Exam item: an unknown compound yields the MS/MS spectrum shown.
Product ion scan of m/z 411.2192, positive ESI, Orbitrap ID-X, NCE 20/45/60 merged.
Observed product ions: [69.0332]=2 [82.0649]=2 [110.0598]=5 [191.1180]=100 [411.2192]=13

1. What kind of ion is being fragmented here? [M+H]+
2. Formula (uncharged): C23H27FN4O2
3. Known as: risperidone
4. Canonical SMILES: Cc1nc2n(c(=O)c1CCN1CCC(c3noc4cc(F)ccc34)CC1)CCCC2
